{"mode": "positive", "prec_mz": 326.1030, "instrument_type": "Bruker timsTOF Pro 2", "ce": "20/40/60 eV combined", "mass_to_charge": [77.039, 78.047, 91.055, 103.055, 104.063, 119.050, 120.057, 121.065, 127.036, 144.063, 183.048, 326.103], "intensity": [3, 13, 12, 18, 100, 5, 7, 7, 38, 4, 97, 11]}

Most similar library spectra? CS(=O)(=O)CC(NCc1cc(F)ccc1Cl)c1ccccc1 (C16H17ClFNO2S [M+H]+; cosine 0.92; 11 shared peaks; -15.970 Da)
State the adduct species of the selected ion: [M+H]+
What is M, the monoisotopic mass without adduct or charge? 325.0948
Molecular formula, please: C16H17F2NO2S
Fragment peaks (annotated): 183.048 C9H11O2S+; 144.063 C7H8F2N+; 127.036 C7H5F2+; 103.055 C8H7+; 78.047 C6H6+
Anyone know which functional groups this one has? sulfone; secondary amine; benzene ring; aryl fluoride
Elucidated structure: CS(=O)(=O)CC(NCc1ccc(F)c(F)c1)c1ccccc1
What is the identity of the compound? [(3,4-difluorophenyl)methyl](2-methanesulfonyl-1-phenylethyl)amine
